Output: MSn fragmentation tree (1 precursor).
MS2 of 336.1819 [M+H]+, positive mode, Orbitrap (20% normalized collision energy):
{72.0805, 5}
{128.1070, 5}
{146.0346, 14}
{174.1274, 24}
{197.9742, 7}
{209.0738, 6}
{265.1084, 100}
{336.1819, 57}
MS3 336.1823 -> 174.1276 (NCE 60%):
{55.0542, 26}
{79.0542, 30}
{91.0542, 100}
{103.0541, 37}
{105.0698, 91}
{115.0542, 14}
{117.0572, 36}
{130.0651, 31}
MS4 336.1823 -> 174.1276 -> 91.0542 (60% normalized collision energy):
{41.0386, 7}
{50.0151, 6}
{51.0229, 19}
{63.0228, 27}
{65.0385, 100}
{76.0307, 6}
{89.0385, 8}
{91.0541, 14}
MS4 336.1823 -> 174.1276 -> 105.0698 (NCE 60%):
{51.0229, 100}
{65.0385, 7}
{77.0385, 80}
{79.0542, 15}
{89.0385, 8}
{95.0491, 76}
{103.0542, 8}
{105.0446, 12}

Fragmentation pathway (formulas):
C19H22N5O+ -(C7H6N4O)-> C12H16N+ -(C5H9N)-> C7H7+
C19H22N5O+ -(C7H6N4O)-> C12H16N+ -(C4H7N)-> C8H9+
- From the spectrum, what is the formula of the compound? C19H21N5O
- What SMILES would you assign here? O=C(NC(CN1CCCC1)c1ccccc1)c1cnn2ccncc12
